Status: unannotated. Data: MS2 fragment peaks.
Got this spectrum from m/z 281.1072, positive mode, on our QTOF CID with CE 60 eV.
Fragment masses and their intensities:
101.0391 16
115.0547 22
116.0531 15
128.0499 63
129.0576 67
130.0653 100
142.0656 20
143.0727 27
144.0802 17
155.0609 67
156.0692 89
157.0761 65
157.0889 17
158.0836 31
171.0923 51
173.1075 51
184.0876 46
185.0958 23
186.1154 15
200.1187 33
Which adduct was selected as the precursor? [M+H]+
Predicted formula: C12H16N4O2S
Which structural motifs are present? sulfonamide, benzene ring, pyridine
Inferred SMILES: n1c(N(C)C)cc(CNS(N)(=O)=O)c2ccccc12
